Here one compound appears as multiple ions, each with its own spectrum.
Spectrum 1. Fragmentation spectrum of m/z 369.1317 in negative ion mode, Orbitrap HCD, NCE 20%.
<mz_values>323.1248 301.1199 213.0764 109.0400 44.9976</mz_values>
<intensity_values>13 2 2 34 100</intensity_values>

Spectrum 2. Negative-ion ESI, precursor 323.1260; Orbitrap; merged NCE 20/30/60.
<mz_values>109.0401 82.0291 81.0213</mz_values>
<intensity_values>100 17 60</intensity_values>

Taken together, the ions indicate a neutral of 324.1335 from 369.1317 as [M+HCOO]-; 324.1333 from 323.1260 as [M-H]-.
formula	C16H16N6O2
fragments	from the [M-H]- precursor, 109.0401 C5H5N2O-
smiles	Cn1cc(-c2cc(CNC(=O)Cn3ncccc3=O)ccn2)cn1
